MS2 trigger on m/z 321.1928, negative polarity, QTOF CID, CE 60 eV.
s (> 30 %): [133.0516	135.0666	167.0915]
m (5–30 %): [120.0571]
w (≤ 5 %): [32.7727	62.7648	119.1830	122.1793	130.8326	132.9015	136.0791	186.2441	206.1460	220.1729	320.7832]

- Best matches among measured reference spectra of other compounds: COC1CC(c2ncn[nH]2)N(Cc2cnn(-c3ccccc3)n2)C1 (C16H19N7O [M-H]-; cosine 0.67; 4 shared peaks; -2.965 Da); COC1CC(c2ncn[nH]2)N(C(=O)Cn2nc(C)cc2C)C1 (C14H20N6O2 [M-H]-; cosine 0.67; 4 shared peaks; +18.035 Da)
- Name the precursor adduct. [M-H]-
- Formula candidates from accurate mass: C16H26N4O3 (-1.3 ppm), C14H25F3N4O (+6.3 ppm), C12H30N6S2 (+8.5 ppm); 19 CHNOPSFCl formulas within 10 ppm
- Formula: C16H26N4O3
- MS2 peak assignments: 135.0666 C6H7N4-, 133.0516 C6H5N4-, 120.0571 C6H6N3-
- Structure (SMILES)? COC1CC(c2ncn[nH]2)N(C(=O)COC2CCC(C)CC2)C1
